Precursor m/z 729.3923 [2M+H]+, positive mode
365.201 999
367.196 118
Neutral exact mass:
364.1933
What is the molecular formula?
C18H28N4O2S
RDBE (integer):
7
Instrument:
Bruker timsTOF Pro 2
Which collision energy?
20 eV
CCS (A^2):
259.0
